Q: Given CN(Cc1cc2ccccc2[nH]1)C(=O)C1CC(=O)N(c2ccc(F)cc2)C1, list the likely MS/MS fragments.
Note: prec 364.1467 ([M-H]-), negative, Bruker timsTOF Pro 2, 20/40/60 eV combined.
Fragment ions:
TALL, above 30% of base peak: m/z 112.0398; 364.1472
MEDIUM, 5-30%: m/z 84.0436; 110.0395; 124.0397; 159.0928; 235.0895
SHORT, below 5%: m/z 116.0496; 253.0994
CCS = 209.0
